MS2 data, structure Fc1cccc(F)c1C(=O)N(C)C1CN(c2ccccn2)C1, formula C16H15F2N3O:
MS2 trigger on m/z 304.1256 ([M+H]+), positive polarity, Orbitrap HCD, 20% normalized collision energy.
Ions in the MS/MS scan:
| m/z | rel. int. | ion |
|---|---|---|
| 304.1253 | 100 | C16H16F2N3O+ |
| 286.1149 | 4 | C16H14F2N3+ |
| 284.1192 | 3 | C16H15FN3O+ |
| 254.1084 | 3 | C15H13FN3+ |
| 234.1023 | 4 | C15H12N3+ |
| 210.0722 | 2 | C11H10F2NO+ |
| 154.0457 | 3 | C8H6F2N+ |
| 133.0754 | 39 | C8H9N2+ |
